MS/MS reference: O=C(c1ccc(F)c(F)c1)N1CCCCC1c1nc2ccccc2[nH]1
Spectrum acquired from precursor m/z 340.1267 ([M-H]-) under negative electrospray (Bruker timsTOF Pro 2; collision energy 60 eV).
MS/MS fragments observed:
(73.007 94) <C6H->
(73.010 33)
(93.015 877) <C6H2F->
(113.021 1000) <C6H3F2->
(117.045 140) <C7H5N2->
(117.049 45)
(130.054 741) <C8H6N2->
(131.061 401) <C8H7N2->
(141.044 28) <C9H5N2->
(143.059 35)
(143.063 32)
(154.053 40) <C10H6N2->
(156.027 31) <C7H4F2NO->
(156.069 78) <C10H8N2->
(157.077 54) <C10H9N2->
(167.061 848) <C11H7N2->
(181.074 88)
(181.078 50)
(183.092 131) <C12H11N2->
(183.097 67)
Ion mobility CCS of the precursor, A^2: 180.0
